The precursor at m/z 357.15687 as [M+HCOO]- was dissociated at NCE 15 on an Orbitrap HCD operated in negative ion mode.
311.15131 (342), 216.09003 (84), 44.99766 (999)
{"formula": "C17H20N4O2", "fragments": "311.15131 C17H19N4O2-; 216.09003 C12H12N2O2-", "groups": "amide, benzene ring, indole, imidazole", "smiles": "CC(=O)Nc1c(OCc2cncn2C)n(C)c2c(C)cccc12"}
